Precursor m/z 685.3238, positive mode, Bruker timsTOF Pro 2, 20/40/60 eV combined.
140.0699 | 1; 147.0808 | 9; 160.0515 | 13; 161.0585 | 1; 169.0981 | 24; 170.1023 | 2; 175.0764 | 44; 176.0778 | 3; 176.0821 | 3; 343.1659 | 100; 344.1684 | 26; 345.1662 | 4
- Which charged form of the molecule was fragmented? [2M+H]+
- Neutral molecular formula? C19H22N2O4
- Structure, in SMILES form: COCc1cc(C2CN(C(=O)C3CC3c3ccccc3OC)C2)no1
- Compound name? rac-5-(methoxymethyl)-3-{1-[(1R,2R)-2-(2-methoxyphenyl)cyclopropanecarbonyl]azetidin-3-yl}-1,2-oxazole
